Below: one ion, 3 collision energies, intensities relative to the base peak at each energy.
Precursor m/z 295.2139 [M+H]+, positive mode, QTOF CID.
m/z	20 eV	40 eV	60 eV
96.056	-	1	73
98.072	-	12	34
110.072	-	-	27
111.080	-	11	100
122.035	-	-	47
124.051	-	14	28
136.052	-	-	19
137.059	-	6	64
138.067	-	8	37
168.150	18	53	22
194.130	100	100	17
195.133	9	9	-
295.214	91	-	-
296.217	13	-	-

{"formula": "C15H26N4O2", "smiles": "Cn1nc(CC(C)(C)C)cc1NC(=O)NCC1CCCO1"}
